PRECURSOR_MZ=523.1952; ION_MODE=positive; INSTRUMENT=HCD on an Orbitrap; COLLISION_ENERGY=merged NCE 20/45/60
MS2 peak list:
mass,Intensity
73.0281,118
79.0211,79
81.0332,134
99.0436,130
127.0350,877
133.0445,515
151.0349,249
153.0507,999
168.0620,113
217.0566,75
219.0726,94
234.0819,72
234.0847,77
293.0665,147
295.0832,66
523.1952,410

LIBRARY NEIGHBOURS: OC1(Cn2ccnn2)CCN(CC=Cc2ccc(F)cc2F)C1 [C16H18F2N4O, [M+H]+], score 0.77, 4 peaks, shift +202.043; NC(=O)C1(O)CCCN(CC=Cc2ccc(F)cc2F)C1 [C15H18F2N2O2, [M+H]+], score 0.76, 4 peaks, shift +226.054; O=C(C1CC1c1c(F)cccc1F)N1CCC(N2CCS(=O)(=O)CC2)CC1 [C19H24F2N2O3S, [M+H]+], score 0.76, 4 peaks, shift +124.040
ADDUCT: [M+H]+
FORMULA: C23H28F2N6O4S
SMILES: CCCSc1nc(NC2CC2c2ccc(F)c(F)c2)c2nnn(C3CC(OCCO)C(O)C3O)c2n1
NAME: Ticagrelor
